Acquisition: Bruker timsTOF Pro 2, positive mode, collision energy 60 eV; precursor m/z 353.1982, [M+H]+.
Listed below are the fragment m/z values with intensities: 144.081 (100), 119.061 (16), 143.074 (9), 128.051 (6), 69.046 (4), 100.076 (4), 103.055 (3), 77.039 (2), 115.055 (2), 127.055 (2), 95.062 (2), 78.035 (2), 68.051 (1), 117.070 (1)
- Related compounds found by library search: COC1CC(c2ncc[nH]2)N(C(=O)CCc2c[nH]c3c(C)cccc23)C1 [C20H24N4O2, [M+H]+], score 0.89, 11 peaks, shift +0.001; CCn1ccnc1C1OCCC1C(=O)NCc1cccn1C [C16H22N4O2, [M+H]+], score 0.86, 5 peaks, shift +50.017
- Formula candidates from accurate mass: C20H24N4O2 (+2.8 ppm), C14H26F2N4O4 (-3.7 ppm), C17H34ClO3P (-7.1 ppm), C17H30F2O3S (+7.2 ppm); 39 CHNOPSFCl formulas within 10 ppm
- State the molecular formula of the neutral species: C20H24N4O2
- DBE: 11
- Give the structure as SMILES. COC1CC(c2ncc[nH]2)N(C(=O)CCc2cn(C)c3ccccc23)C1
